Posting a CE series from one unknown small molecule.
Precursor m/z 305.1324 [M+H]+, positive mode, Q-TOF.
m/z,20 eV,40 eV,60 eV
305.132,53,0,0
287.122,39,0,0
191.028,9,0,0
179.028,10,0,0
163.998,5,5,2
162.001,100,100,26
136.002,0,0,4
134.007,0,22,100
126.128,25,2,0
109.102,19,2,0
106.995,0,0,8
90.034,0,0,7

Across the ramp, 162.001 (C8H4NOS+) is the base peak at the low end and 134.007 (C7H4NS+) at the high end.
1. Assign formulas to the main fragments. 287.122 C16H19N2OS+; 162.001 C8H4NOS+; 134.007 C7H4NS+; 126.128 C8H16N+; 109.102 C8H13+
2. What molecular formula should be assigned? C16H20N2O2S
3. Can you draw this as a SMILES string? CCCC1(CO)CCCN1C(=O)c1ccc2ncsc2c1
